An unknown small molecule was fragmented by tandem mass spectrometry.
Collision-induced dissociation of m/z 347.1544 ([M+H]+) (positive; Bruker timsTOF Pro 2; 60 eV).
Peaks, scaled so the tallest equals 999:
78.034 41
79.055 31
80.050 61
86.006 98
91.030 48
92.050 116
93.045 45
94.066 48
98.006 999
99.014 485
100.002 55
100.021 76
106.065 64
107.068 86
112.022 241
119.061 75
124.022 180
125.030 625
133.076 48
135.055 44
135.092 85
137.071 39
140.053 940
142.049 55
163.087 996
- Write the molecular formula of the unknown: C17H22N4O2S
- Report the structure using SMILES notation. CCC(C)(NC(=O)c1cc(N2CCOCC2)ccn1)c1nccs1
